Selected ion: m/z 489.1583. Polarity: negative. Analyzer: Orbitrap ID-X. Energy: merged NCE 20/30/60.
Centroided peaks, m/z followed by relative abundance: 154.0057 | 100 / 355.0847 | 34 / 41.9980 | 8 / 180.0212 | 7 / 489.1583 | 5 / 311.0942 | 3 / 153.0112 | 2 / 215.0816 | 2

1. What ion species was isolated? [M-H]-
2. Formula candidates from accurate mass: C17H34N2O10S2 (+0.2 ppm), C28H27ClN2O4 (-0.7 ppm), C13H28ClF5N8O2S (-1.8 ppm); 184 CHNOPSFCl formulas within 5 ppm
3. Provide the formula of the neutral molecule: C28H27ClN2O4
4. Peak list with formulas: 355.0847 C19H16ClN2O3-; 311.0942 C18H16ClN2O-; 41.9980 CNO-
5. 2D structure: CCc1ccc(N2C(=O)CC(N(CCc3ccc(OC)cc3)C(=O)c3ccc(Cl)cc3)C2=O)cc1
